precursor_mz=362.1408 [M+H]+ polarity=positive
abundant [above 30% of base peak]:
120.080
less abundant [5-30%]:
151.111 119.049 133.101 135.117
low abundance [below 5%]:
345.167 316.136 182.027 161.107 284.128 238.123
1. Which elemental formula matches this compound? C19H23NO4S
2. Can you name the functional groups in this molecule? carboxylic acid; sulfonamide; benzene ring
3. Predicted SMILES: C(c1ccccc1)C(NS(=O)(=O)c1c(C)c(C)cc(C)c1C)C(=O)O
4. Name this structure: ((2,3,5,6-tetramethylphenyl)sulfonyl)phenylalanine
5. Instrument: Orbitrap ID-X
6. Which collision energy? 20% (normalized)
